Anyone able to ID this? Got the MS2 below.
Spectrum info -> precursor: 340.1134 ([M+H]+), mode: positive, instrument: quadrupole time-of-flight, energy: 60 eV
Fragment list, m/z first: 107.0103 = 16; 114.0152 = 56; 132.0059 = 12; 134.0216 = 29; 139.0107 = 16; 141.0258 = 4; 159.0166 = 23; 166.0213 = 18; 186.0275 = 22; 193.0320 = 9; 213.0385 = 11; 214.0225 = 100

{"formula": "C13H12F3N7O", "smiles": "CCn1nncc1CNC(=O)c1cc2nccc(C(F)(F)F)n2n1"}
